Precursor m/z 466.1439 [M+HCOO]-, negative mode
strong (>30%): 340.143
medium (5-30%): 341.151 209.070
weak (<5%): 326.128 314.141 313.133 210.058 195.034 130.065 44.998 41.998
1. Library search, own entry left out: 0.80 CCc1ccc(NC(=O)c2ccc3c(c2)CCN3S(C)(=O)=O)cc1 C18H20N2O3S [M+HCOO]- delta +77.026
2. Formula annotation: C23H23N3O3S
3. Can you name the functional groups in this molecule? amide; aniline nitrogen; sulfonamide; benzene ring; pyridine
4. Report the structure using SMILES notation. CS(=O)(=O)N1CCCc2cc(C(=O)Nc3ccc(Cc4ccncc4)cc3)ccc21
5. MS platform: Orbitrap ID-X
6. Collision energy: NCE 60
